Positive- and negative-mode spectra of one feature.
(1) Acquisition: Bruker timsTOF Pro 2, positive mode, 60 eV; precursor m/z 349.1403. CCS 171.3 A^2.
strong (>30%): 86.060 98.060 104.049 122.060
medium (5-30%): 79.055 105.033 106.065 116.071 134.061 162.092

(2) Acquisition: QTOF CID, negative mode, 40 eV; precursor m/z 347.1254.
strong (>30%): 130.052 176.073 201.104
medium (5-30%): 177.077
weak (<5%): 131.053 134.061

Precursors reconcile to 348.1330 from 349.1403 as [M+H]+; 348.1327 from 347.1254 as [M-H]-.
Q: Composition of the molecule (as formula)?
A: C17H20N2O6
Q: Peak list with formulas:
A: from the [M+H]+ precursor, 162.092 C10H12NO+; 122.060 C7H8NO+; 104.049 C7H6N+; 98.060 C5H8NO+; 86.060 C4H8NO+
Q: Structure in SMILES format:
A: O=C(O)C1CN(C(=O)COc2cccc(N3CCCC3=O)c2)CCO1
